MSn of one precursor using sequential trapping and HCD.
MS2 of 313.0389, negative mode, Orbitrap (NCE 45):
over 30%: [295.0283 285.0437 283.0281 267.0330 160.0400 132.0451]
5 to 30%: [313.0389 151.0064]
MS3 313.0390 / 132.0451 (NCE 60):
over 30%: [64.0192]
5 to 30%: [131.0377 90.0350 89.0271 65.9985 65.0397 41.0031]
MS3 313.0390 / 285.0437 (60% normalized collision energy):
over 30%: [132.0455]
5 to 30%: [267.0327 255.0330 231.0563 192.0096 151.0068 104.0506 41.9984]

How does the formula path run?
C16H10ClN2O3-, minus CO gives C15H10ClN2O2-
{"adduct": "[M-H]-", "formula": "C16H11ClN2O3", "smiles": "O=c1[nH]c(Cc2cccc3c2OCO3)nc2cc(Cl)ccc12"}
